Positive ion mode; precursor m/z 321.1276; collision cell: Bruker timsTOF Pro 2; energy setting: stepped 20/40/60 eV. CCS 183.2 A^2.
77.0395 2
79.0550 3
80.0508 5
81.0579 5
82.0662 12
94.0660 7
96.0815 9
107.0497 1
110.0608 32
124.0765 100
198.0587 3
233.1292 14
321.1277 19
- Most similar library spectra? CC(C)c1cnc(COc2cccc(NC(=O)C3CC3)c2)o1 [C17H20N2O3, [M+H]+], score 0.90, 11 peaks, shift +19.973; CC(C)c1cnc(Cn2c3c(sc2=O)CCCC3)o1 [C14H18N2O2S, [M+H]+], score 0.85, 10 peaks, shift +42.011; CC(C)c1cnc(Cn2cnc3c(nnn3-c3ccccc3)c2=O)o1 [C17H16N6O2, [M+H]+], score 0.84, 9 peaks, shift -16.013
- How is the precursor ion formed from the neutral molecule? [M+H]+
- State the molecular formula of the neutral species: C16H20N2O3S
- Elemental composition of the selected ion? C16H21N2O3S+
- Best-matching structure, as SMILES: CSCC(=O)Nc1ccc(OCc2ncc(C(C)C)o2)cc1
